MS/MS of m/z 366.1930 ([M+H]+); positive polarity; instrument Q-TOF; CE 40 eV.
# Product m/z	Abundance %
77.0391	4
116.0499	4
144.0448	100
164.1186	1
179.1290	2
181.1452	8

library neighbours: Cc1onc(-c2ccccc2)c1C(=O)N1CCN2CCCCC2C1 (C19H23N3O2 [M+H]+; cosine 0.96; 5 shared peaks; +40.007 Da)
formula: C20H23N5O2
smiles: CCc1nc(C2CCN(C(=O)c3c(-c4ccccc4)noc3C)CC2)n[nH]1
